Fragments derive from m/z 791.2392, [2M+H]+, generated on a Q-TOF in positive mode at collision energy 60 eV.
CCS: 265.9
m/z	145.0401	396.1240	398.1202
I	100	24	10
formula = C20H18ClN5O2
fragments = 145.0401 C8H5N2O+
groups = amide; benzene ring; pyridine; imidazole; pyrimidine; aryl chloride
smiles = CCCN(Cc1nc2cc(Cl)ccc2c(=O)[nH]1)C(=O)c1ccn2ccnc2c1
